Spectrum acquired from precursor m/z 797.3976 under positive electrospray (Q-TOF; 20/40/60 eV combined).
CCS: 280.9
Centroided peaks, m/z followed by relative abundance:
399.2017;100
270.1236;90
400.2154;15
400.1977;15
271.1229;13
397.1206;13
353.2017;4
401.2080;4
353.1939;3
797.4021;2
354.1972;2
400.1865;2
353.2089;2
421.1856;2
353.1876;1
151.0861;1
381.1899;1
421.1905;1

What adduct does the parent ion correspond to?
[2M+H]+
State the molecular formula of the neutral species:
C21H26N4O4
Substructures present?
carboxylic acid, amide, benzene ring, piperidine, pyrazole
What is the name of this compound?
1-{3-[3-methyl-1-(propan-2-yl)-1H-pyrazole-4-amido]benzoyl}piperidine-2-carboxylic acid
Deduced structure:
C1CCC(C(=O)O)N(C(=O)c2cccc(NC(=O)c3cn(C(C)C)nc3C)c2)C1
